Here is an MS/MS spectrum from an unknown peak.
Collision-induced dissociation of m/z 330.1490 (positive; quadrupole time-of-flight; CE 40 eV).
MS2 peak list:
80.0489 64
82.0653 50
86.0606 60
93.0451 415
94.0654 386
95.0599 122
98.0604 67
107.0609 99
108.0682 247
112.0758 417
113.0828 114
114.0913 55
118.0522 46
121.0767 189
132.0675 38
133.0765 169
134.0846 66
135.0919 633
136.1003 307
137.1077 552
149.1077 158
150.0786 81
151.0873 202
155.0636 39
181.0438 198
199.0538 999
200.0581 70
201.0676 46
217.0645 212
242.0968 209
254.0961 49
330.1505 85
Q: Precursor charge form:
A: [M+H]+
Q: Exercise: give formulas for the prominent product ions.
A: 199.0538 C8H11N2O2S+, 137.1077 C8H13N2+, 135.0919 C8H11N2+
Q: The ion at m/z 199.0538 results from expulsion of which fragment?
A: C6H13NO2
Q: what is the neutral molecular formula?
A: C14H23N3O4S
Q: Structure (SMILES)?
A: CC(O)C1CN(S(=O)(=O)c2c3c(nn2C)CCCC3)CCO1
